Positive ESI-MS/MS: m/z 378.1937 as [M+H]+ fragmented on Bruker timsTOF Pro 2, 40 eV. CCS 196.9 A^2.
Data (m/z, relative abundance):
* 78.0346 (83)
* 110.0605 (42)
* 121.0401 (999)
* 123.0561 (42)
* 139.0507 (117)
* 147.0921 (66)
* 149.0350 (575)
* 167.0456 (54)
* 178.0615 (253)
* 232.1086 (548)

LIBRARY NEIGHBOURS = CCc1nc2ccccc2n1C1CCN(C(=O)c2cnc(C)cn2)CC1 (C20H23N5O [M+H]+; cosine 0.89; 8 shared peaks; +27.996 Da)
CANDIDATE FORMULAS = C10H28FN7O5S (+2.0 ppm), C21H23N5O2 (+3.3 ppm), C11H29F2N7OS2 (+5.6 ppm); 58 CHNOPSFCl formulas within 10 ppm
FORMULA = C21H23N5O2
FRAGMENTS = 232.1086 C12H14N3O2+, 178.0615 C8H8N3O2+, 149.0350 C7H5N2O2+, 121.0401 C6H5N2O+, 78.0346 C5H4N+
SMILES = CCc1nc2ccccc2n1C1CCCN(C(=O)c2ccc(C(N)=O)cn2)C1
